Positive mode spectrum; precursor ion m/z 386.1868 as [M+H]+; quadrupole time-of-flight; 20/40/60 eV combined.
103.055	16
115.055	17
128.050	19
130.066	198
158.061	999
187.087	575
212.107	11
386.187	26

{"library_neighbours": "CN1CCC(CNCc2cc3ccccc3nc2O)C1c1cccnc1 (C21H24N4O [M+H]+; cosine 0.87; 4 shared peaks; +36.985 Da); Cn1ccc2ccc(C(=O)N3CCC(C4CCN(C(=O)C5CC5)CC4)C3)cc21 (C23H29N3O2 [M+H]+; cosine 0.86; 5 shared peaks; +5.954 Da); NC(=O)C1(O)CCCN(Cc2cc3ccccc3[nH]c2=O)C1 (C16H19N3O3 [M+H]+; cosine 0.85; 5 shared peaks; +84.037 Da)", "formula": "C24H23N3O2", "fragments": "187.087 C11H11N2O+; 158.061 C10H8NO+; 130.066 C9H8N+", "groups": "methoxy; tertiary amine; benzene ring; pyridine; indole", "smiles": "c1ccc2cc(CN3CC=C(c4c[nH]c5ccc(OC)cc45)CC3)c(=O)[nH]c2c1", "name": "3-{[4-(5-methoxy-1H-indol-3-yl)-1,2,3,6-tetrahydropyridin-1-yl]methyl}-1,2-dihydroquinolin-2-one"}
